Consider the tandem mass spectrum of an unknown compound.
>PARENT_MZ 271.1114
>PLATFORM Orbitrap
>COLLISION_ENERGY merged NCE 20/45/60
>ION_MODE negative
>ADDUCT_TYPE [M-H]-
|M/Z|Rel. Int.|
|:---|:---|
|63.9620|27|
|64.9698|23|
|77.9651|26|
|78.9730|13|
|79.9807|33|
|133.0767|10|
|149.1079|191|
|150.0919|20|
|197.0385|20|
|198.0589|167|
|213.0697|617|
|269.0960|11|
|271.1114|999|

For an [M-H]- ion, the uncharged species has mass 271.1114 + 1.0073 = 272.1187 Da.
There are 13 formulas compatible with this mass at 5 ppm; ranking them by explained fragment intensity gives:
C12H20N2O3S -2.9 ppm, 100%
C10H14F2N6O -3.8 ppm, 89%
C13H13FN6 +0.4 ppm, 87%
C7H21ClN6OS +0.3 ppm, 69%
For C12H20N2O3S, m/z 79.9807 corresponds to H2NO2S-; C10H14F2N6O offers no such fragment.
The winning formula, C12H20N2O3S, shows a -2.9 ppm deviation and RDBE 4.
My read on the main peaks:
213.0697 C9H13N2O2S-, loss of C3H6O
198.0589 C9H12NO2S-, loss of C3H7NO
79.9807 H2NO2S-, loss of C12H17NO
Fragmentation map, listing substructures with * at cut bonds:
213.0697 *NS(=O)(=O)c1ccc(C(C)(C)C)nc1
198.0589 *S(=O)(=O)c1ccc(C(C)(C)C)nc1
79.9807 *NS(*)(=O)=O
Structure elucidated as CC(O)CNS(=O)(=O)c1ccc(C(C)(C)C)nc1; its formula is C12H20N2O3S.
